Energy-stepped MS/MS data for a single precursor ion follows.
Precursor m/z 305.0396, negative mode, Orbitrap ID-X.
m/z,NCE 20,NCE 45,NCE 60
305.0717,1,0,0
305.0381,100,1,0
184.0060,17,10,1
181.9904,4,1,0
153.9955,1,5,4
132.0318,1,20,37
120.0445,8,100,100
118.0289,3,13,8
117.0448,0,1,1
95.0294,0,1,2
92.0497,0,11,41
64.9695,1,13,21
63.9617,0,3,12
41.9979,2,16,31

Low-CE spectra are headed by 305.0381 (C14H10FN2O3S-); high-CE spectra are headed by 120.0445 (C7H6NO-).
adduct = [M-H]-
formula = C14H11FN2O3S
smiles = O=C1Nc2ccccc2S(=O)(=O)N1Cc1ccc(F)cc1
name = 2-[(4-fluorophenyl)methyl]-3,4-dihydro-2H-1lambda6,2,4-benzothiadiazine-1,1,3-trione
